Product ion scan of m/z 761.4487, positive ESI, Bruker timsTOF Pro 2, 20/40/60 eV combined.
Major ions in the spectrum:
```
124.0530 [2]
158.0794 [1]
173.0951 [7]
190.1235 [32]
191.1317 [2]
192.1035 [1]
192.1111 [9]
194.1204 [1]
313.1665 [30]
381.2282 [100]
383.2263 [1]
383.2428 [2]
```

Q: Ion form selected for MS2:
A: [2M+H]+
Q: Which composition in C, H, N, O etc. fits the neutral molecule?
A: C22H28N4O2
Q: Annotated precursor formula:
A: C44H57N8O4+
Q: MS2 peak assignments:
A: 381.2282 C22H29N4O2+; 313.1665 C17H21N4O2+; 190.1235 C12H16NO+
Q: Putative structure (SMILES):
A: COc1ccc2c(c1)C1(CC1)CN(C(=O)Nc1cc(C)n(C(C)C3CC3)n1)C2
